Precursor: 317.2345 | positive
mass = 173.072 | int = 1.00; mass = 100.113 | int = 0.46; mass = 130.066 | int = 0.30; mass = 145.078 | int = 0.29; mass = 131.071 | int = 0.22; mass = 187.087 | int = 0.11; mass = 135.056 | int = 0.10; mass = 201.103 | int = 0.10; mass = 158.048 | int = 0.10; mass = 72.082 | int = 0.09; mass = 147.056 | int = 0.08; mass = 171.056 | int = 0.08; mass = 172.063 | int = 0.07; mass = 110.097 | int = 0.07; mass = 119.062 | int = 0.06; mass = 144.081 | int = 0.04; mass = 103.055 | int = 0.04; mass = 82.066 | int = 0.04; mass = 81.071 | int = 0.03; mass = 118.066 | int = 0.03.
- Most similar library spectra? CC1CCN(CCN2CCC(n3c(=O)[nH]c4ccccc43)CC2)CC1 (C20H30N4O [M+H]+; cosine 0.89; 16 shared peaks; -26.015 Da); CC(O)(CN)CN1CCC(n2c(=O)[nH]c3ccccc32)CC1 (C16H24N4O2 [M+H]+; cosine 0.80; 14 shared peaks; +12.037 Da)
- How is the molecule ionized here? [M+H]+
- Neutral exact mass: 316.2263
- Top-ranked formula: C18H28N4O
- Which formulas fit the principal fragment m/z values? 173.072 C10H9N2O+, 145.078 C9H9N2+, 100.113 C6H14N+
- Functional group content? tertiary amine, benzene ring, piperidine, imidazole
- Elucidated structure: CCN(CC)CCN1CCC(n2c(=O)[nH]c3ccccc32)CC1
- Which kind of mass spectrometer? Bruker timsTOF Pro 2
- Collision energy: 60 eV
- Collision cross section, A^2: 173.6
